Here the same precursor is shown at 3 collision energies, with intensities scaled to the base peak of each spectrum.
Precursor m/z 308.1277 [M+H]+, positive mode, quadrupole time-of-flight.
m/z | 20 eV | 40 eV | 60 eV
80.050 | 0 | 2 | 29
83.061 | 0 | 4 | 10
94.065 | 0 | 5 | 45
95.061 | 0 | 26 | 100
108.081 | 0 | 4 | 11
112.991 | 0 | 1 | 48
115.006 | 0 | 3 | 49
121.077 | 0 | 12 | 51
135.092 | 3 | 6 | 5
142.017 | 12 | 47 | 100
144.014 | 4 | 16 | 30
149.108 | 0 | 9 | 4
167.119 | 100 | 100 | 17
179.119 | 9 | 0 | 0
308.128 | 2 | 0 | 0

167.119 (C9H15N2O+) rules the low-energy spectrum, and 142.017 (C5H5ClN3+) rules the high-energy one.
fragments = 167.119 C9H15N2O+, 142.017 C5H5ClN3+, 121.077 C7H9N2+, 115.006 C4H4ClN2+, 112.991 C4H2ClN2+, 95.061 C5H7N2+, 94.065 C6H8N+, 80.050 C5H6N+
formula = C14H18ClN5O
smiles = Cn1cc(C2OCCCC2CNc2ncc(Cl)cn2)cn1
